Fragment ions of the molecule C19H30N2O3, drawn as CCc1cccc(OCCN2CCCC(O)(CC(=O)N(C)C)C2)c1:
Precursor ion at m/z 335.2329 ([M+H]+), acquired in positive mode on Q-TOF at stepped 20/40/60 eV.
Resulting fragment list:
- Medium [5-30%]: 94.065 [C6H8N+] / 95.073 [C6H9N+] / 108.081 [C7H10N+] / 122.097 [C8H12N+] / 123.104 [C8H13N+] / 272.165 [C17H22NO2+]
- Strong [30-100%]: 244.170 [C16H22NO+] / 317.223 [C19H29N2O2+] / 335.233 [C19H31N2O3+]
